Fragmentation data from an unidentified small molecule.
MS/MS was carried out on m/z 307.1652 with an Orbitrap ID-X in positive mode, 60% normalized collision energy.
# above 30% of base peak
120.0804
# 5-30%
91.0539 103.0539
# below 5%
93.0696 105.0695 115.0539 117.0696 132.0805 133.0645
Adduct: [M+H]+
Neutral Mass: 306.1580
Precursor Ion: C16H23N2O4+
Diagnostic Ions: 91.0539 = benzyl/tropylium
Formula: C16H22N2O4
Groups: amide, alcohol, carbamate, benzene ring
Smiles: NC(=O)C(O)C(Cc1ccccc1)NC(=O)OC1CCCC1
